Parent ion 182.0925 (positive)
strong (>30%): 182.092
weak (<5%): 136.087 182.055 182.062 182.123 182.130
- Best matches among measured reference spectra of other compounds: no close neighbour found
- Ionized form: [M+H]+
- Monoisotopic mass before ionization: 181.0851
- Neutral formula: C8H11N3O2
- Unsaturation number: 5
- Which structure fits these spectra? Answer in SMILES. O=C(O)C1CCc2nncn2CC1
- Instrument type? Orbitrap ID-X
- Collision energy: NCE 15%
